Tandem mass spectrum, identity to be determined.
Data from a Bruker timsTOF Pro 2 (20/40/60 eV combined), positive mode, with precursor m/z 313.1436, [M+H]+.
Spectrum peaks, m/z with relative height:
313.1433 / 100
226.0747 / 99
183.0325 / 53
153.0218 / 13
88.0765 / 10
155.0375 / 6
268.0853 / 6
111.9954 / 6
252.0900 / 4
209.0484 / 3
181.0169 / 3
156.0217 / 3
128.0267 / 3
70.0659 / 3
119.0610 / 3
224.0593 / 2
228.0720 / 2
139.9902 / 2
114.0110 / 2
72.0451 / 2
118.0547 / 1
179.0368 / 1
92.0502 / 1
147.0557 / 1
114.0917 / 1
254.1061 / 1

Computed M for [M+H]+: 313.1436 - 1.0073 = 312.1363
formula_candidates=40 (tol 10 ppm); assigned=C14H21ClN4O2; error=+3.3 ppm; rdbe=6
Assigned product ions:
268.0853 C12H15ClN3O2+, loss of dimethylamine or ethylamine (C2H7N)
252.0900 C12H15ClN3O+, loss of C2H7NO
226.0747 C10H13ClN3O+, loss of C4H9NO
209.0484 C10H10ClN2O+, loss of C4H12N2O
183.0325 C8H8ClN2O+, loss of C6H14N2O
155.0375 C7H8ClN2+, loss of C7H14N2O2
153.0218 C7H6ClN2+, loss of C7H16N2O2
111.9954 C5H3ClN+, loss of C9H19N3O2
88.0765 C4H10NO+, loss of C10H12ClN3O
Fragment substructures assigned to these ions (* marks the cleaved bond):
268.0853 *C(=O)c1cnc(N2CCN(CCO)CC2)c(Cl)c1
183.0325 *c1ncc(C(=O)N(C)C)cc1Cl
111.9954 *c1cnc(*)c(Cl)c1
Assigned: 5-chloro-6-[4-(2-hydroxyethyl)piperazin-1-yl]-N,N-dimethylpyridine-3-carboxamide / C14H21ClN4O2 / n1cc(C(=O)N(C)C)cc(Cl)c1N1CCN(CCO)CC1
